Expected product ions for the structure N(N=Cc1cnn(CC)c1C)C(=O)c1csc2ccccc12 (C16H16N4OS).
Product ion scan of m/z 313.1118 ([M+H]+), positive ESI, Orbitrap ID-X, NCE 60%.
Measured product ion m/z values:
81.0444  14 C4H5N2+;
108.0553  75 C5H6N3+;
111.0914  16 C6H11N2+;
133.0105  15 C8H5S+;
135.0260  18 C8H7S+;
136.0867  22 C7H10N3+;
161.0054  100 C9H5OS+
